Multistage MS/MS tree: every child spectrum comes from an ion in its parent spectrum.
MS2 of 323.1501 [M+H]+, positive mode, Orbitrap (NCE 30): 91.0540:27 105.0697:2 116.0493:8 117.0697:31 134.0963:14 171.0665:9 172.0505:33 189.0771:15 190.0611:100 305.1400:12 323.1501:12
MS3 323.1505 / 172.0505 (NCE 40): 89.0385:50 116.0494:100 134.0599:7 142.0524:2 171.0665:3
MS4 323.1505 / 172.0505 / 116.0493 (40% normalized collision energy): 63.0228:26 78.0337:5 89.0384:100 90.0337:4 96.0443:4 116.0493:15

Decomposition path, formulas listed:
C18H19N4O2+, minus C9H13NO gives C9H6N3O+, minus CN2O gives C8H6N+
Formula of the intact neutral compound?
C18H18N4O2
Structure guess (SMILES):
O=C(NC(CO)Cc1ccccc1)c1cc(-c2ccccn2)n[nH]1
